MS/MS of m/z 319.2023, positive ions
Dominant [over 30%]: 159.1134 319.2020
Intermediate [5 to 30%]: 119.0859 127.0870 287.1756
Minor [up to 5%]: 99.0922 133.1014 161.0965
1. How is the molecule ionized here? [M+H]+
2. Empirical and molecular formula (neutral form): C18H26N2O3
3. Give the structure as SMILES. C(CC(=O)N1CCCN(C(=O)OC)CC1)c1ccc(C)cc1C
4. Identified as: methyl 4-[3-(2,4-dimethylphenyl)propanoyl]-1,4-diazepane-1-carboxylate
5. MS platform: Bruker timsTOF Pro 2
6. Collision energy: 20 eV
7. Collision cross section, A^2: 173.6
